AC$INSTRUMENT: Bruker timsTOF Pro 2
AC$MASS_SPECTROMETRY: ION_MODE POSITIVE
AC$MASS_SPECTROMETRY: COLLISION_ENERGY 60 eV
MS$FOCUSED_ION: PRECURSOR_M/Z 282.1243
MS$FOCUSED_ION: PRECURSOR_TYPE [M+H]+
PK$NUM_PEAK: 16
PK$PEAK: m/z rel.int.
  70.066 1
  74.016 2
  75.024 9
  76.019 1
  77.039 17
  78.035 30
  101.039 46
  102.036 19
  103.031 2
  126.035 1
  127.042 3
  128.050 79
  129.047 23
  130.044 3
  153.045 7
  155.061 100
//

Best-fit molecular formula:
C16H15N3O2
Annotation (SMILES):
CC1(C)CC(=O)N(Cc2cn3ccccc3c2C#N)C1=O
